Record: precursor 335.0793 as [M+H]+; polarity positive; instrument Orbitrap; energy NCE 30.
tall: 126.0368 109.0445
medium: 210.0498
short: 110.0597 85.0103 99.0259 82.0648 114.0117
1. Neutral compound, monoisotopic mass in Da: 334.0722
2. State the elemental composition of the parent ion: C15H16FN4S2+
3. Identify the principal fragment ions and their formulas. 210.0498 C9H9FN3S+, 126.0368 C6H8NS+, 109.0445 C7H6F+
4. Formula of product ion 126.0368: C6H8NS+
5. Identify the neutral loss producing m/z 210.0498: C6H7NS
6. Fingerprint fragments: 109.0445 = fluorobenzyl
7. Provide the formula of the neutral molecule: C15H15FN4S2
8. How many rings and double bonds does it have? 10
9. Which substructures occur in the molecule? thioether; benzene ring; thiophene; aryl fluoride
10. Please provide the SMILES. Cc1ccsc1CNn1cnnc1SCc1ccccc1F
11. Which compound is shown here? 3-[(2-fluorobenzyl)sulfanyl]-N-[(3-methylthiophen-2-yl)methyl]-4H-1,2,4-triazol-4-amine
